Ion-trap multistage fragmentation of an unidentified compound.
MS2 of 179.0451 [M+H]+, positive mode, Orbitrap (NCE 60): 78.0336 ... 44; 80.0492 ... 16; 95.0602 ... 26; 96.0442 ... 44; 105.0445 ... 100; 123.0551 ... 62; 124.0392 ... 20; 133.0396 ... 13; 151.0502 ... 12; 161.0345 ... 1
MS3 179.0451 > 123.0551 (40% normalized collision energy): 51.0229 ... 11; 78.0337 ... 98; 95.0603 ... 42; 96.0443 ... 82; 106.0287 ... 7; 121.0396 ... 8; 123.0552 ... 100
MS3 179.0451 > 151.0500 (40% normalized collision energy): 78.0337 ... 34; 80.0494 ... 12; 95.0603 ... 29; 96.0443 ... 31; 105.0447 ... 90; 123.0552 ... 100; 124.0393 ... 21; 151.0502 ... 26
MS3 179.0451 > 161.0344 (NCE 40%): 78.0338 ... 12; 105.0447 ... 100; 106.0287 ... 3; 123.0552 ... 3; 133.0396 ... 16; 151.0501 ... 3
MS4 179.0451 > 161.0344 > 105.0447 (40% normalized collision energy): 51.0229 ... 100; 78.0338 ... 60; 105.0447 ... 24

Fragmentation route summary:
C8H7N2O3+ -(C2O2)-> C6H7N2O+
C8H7N2O3+ -(CO)-> C7H7N2O2+
C8H7N2O3+ -(H2O)-> C8H5N2O2+ -(C2O2)-> C6H5N2+
1. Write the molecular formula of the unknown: C8H6N2O3
2. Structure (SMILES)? O=C1Cc2c(C(=O)O)ccnc2N1
